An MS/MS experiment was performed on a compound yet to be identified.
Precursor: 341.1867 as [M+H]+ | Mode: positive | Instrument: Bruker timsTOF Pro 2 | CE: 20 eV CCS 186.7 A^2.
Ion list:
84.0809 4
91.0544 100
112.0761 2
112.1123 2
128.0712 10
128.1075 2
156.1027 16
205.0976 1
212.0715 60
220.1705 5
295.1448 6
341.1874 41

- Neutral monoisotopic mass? 340.1787
- Precursor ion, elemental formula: C20H25N2O3+
- Assign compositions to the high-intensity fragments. 212.0715 C13H10NO2+, 156.1027 C8H14NO2+, 91.0544 C7H7+
- Calculated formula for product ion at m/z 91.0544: C7H7+
- The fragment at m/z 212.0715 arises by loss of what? C7H15NO
- Are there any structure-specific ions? 91.0544 = benzyl/tropylium; 84.0809 = tetrahydropyridinium (piperidine type)
- So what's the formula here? C20H24N2O3
- What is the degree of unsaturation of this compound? 10
- What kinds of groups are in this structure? amide; benzene ring; pyridine; piperidine
- Compound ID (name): 2-(benzyloxy)-5-(3-ethoxypiperidine-1-carbonyl)pyridine
- Any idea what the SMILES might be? CCOC1CCCN(C(=O)c2ccc(OCc3ccccc3)nc2)C1
